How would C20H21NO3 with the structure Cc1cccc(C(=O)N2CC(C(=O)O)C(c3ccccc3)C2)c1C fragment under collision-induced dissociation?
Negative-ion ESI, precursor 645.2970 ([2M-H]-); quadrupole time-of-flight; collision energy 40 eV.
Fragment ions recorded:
MAJOR, over 30%: m/z 322.1449 [C20H20NO3-]
MODERATE, 5 to 30%: m/z 117.0713 [C9H9-] 148.0774 [C9H10NO-]
MINOR, up to 5%: m/z 278.1529 [C19H20NO-]
Collision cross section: 255.8
